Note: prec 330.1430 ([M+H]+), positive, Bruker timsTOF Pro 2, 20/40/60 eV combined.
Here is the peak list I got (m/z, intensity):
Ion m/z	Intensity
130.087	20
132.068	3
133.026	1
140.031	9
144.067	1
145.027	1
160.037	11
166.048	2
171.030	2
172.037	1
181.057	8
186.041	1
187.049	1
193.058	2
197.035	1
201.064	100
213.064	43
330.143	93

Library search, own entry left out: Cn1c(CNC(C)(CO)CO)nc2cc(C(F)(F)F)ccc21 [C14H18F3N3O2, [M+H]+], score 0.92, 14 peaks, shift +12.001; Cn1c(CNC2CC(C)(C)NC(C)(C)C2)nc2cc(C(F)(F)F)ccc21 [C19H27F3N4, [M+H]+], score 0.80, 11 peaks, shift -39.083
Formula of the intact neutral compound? C15H18F3N3O2
Q: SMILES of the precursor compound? Cn1c(CNCC2(CO)COC2)nc2cc(C(F)(F)F)ccc21
Chemical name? {3-[({[1-methyl-5-(trifluoromethyl)-1H-1,3-benzodiazol-2-yl]methyl}amino)methyl]oxetan-3-yl}methanol
